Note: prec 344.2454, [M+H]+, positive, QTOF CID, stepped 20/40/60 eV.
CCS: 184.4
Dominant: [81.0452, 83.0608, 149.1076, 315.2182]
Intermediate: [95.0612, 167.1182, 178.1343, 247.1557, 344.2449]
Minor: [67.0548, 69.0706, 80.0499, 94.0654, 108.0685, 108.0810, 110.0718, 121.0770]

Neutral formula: C19H29N5O. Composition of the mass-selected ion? C19H30N5O+. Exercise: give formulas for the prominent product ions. 315.2182 C18H27N4O+, 167.1182 C9H15N2O+, 149.1076 C9H13N2+, 83.0608 C4H7N2+, 81.0452 C4H5N2+. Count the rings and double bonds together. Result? 8. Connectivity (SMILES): Cn1nccc1C1OCCCC1CNCc1ccnn1C1CCCC1.
